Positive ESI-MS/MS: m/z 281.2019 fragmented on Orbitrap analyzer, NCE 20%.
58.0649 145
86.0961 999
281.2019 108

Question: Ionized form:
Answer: [M+H]+
Question: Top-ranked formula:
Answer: C19H24N2
Question: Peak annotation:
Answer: 86.0961 C5H12N+; 58.0649 C3H8N+
Question: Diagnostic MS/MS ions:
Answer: 58.0649 = dimethyliminium
Question: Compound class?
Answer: Benzazepines / Dibenzazepines
Question: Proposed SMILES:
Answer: CN(C)CCCN1c2ccccc2CCc2ccccc21
Question: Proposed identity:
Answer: imipramine
